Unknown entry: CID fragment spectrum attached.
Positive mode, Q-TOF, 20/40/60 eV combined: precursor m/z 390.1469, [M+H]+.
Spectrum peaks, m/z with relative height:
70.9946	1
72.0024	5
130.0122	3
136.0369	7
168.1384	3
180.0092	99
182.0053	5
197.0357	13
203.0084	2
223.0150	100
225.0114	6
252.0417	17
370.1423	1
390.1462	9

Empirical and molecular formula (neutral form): C17H22F3N3O2S
Notes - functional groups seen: urea, thiazole, trifluoromethyl
Resolved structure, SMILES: Cc1csc(C(NC(=O)N2CC3(CCOCC3)C2C2CC2)C(F)(F)F)n1
